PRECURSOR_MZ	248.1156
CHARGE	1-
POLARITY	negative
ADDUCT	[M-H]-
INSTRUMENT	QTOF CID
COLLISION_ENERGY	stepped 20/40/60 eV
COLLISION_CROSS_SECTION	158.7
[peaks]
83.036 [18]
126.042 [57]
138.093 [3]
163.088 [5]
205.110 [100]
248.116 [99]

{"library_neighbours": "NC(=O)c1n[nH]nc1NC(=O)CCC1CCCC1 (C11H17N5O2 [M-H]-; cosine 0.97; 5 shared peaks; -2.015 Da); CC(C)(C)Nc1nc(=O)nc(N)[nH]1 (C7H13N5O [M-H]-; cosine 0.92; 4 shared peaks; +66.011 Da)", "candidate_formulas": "C11H15N5O2 (+1.2 ppm), C6H16ClN9 (+4.6 ppm), C10H20ClN3O2 (-6.1 ppm), C6H15F4N5O (+6.4 ppm); 8 CHNOPSFCl formulas within 10 ppm", "formula": "C11H15N5O2", "groups": "amide", "smiles": "NC(=O)c1[nH]nnc1NC(=O)CC1C=CCCC1"}
